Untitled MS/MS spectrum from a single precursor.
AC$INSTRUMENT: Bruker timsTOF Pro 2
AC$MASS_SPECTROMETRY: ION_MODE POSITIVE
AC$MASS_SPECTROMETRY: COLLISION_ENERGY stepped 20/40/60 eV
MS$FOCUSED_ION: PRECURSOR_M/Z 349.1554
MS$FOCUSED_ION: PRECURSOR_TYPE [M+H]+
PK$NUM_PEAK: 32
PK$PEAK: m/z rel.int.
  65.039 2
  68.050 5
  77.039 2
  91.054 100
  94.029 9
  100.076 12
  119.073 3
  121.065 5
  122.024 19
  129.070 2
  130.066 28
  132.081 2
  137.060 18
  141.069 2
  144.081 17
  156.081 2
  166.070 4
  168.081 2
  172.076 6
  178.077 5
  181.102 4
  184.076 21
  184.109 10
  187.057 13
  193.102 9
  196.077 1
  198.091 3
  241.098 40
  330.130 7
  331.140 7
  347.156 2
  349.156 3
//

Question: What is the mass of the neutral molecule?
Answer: 348.1474
Question: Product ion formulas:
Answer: 241.098 C14H13N2O2+; 130.066 C9H8N+; 91.054 C7H7+
Question: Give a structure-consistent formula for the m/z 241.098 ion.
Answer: C14H13N2O2+
Question: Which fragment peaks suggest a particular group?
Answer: 91.054 = benzyl/tropylium
Question: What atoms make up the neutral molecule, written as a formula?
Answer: C21H20N2O3
Question: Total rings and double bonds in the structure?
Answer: 13
Question: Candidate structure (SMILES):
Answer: c1(C(=O)NCc2cccc(COCc3ccccc3)c2)cc[nH]c(=O)c1
